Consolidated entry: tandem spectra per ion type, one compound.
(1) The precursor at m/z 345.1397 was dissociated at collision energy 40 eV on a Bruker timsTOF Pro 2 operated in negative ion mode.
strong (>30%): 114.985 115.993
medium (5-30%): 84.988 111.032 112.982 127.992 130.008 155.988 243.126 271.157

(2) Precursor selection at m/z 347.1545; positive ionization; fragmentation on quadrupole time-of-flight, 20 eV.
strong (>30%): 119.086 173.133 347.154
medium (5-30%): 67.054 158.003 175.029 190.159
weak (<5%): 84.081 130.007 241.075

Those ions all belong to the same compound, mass 346.1470 from 345.1397 as [M-H]-; 346.1472 from 347.1545 as [M+H]+.
Question: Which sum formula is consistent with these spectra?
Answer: C17H22N4O2S
Question: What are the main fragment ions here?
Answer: from the [M-H]- precursor, 155.988 C4H2N3O2S-, 130.008 C3H4N3OS-, 127.992 C3H2N3OS-, 115.993 C2H2N3OS-, 112.982 C3HN2OS-
Question: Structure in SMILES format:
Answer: c1cc(C2(CNC(=O)CSc3n[nH]c(=O)[nH]3)CCC2)cc(C)c1C
